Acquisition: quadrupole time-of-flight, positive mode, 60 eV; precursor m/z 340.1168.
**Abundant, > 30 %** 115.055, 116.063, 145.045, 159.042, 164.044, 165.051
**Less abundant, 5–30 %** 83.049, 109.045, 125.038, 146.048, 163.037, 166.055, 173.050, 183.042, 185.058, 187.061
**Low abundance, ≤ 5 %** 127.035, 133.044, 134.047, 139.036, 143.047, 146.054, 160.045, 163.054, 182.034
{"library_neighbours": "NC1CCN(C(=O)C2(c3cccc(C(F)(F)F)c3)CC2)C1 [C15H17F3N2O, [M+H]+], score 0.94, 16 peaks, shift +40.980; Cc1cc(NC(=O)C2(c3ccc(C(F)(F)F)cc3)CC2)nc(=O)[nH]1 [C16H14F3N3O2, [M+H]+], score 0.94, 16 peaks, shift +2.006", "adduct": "[M+H]+", "formula": "C17H16F3NO3", "smiles": "O=C(O)C12CC(C(=O)NC3CC3c3ccc(C(F)(F)F)cc3)(C1)C2"}
